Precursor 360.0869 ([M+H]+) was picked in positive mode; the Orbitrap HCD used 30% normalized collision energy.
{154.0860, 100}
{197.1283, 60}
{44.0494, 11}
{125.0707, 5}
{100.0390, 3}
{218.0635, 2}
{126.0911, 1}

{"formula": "C15H19Cl2N3O3", "precursor_ion": "C15H20Cl2N3O3+", "smiles": "CN1CC(C(=O)NC(C)(C)COc2ncc(Cl)cc2Cl)CC1=O"}
